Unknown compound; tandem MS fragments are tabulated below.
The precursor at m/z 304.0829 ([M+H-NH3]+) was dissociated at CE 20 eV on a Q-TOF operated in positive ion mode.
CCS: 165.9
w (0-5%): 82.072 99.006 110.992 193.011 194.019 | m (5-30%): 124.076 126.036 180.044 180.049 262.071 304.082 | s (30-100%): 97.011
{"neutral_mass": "320.1017", "fragments": "262.071 C14H16NS2+, 180.049 C9H10NOS+, 126.036 C6H8NS+, 124.076 C7H10NO+, 97.011 C5H5S+", "formula": "C16H20N2OS2", "rdbe": "8", "groups": "amide; primary amine; thiophene", "smiles": "NC1(CC(=O)N(Cc2cccs2)Cc2cccs2)CCC1"}
